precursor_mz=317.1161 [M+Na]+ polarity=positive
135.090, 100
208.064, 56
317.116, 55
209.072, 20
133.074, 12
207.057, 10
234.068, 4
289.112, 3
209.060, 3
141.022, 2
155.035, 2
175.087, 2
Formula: C12H18N6OS
Fragments: 209.072 C8H14N2NaOS+, 208.064 C8H10N5S+, 135.090 C6H12N2Na+
Groups: amide; nitrile; thioether
Smiles: CCN(CC(C)C#N)C(=O)CSc1nnnn1C1CC1
Instrument: Bruker timsTOF Pro 2
Collision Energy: 20 eV
Ccs: 169.6
